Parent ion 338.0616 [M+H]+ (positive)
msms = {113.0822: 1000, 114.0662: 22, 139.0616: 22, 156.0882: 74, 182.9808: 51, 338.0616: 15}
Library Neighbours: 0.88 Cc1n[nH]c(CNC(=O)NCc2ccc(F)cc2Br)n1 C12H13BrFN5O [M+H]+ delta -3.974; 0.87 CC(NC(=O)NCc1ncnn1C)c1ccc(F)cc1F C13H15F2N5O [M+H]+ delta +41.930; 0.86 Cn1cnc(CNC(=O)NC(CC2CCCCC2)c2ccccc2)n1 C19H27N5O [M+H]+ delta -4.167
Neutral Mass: 337.0538
Formula: C13H16BrN5O
Fragments: 182.9808 C8H8Br+; 156.0882 C5H10N5O+; 113.0822 C4H9N4+
Smiles: c1(Br)ccc(C(C)NC(=O)NCc2n[nH]c(C)n2)cc1
Instrument: Orbitrap ID-X
Collision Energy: NCE 15%
